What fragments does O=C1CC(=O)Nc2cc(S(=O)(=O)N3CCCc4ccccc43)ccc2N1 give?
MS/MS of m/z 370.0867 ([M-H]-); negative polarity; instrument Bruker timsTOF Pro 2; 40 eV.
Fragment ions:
132.033 999
148.028 409
195.996 243
174.043 139
190.038 33
328.079 27
CCS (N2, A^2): 184.0
